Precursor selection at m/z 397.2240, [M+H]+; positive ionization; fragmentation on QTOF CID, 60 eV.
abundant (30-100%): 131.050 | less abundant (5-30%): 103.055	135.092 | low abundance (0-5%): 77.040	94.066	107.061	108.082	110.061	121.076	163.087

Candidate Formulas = C22H28N4O3 (+1.5 ppm), C14H29F5N4O3 (+1.9 ppm), C18H33FO8 (+2.0 ppm), C16H29N8O2P (+4.1 ppm); 62 CHNOPSFCl formulas within 10 ppm
Formula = C22H28N4O3
Groups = lactam; methoxy; secondary amine; benzene ring; furan; pyrazole
Smiles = COCCN1C(=O)CC(CNCc2cc3ccccc3o2)C1c1cnn(C)c1C
